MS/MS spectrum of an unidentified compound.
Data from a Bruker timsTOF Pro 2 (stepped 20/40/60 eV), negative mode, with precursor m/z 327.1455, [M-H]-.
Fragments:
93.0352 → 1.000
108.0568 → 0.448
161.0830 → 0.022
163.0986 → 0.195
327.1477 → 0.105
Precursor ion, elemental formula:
C17H19N4O3-
Major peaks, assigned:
163.0986 C8H11N4-, 108.0568 C5H6N3-, 93.0352 C6H5O-
Fragment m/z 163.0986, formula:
C8H11N4-
Q: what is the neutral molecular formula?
C17H20N4O3
Degree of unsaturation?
10
Structure, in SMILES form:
O=C(O)c1ccccc1OCCN1CCN(c2ncccn2)CC1
